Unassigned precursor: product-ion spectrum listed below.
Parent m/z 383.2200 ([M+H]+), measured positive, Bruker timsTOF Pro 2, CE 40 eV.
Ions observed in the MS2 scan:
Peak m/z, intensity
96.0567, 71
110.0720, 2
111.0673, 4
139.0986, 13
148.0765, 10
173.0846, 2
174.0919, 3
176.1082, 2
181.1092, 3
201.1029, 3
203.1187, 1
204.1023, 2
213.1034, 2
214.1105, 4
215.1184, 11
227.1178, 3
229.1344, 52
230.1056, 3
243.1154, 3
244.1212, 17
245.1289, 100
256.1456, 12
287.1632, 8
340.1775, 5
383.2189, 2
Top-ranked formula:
C20H26N6O2
Contained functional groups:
methoxy; tertiary amine; benzene ring; morpholine; pyrazole
Enter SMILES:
c1ccc(-n2nc(C)c(C3COCCN3Cc3cnn(C)n3)c2C)cc1OC
